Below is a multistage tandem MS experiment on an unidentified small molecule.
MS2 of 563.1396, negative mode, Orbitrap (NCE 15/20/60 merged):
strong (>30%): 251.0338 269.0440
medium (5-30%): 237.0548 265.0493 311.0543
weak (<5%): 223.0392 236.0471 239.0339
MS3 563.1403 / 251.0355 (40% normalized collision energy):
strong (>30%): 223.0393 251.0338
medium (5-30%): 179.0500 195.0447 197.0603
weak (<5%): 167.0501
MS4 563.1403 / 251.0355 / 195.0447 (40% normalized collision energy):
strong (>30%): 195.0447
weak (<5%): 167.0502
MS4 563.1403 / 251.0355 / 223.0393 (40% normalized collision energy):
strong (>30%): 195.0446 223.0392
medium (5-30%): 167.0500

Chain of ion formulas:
C26H27O14-, minus C11H20O10 gives C15H7O4-, minus C2O2 gives C13H7O2-
C26H27O14-, minus C11H20O10 gives C15H7O4-, minus CO gives C14H7O3-
Q: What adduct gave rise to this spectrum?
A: [M-H]-
Q: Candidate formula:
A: C26H28O14
Q: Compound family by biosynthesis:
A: Polyketides; Polycyclic aromatic polyketides; Anthraquinones and anthrones
Q: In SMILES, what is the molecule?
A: O=C1c2ccccc2C(=O)c2c1cc(OC1OC(COC3OCC(O)C(O)C3O)C(O)C(O)C1O)c(CO)c2O
Q: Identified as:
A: Lucidin-3-O-primveroside
